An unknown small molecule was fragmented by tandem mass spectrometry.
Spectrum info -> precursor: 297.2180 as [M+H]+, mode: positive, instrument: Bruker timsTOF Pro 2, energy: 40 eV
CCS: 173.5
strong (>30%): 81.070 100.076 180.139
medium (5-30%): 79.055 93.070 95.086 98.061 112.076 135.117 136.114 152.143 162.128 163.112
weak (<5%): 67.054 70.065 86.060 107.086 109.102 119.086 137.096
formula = C16H28N2O3
groups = urea; pyrrolidine
name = 2-cyclohexyl-N-[(1,4-dioxan-2-yl)methyl]pyrrolidine-1-carboxamide
smiles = O=C(NCC1COCCO1)N1CCCC1C1CCCCC1
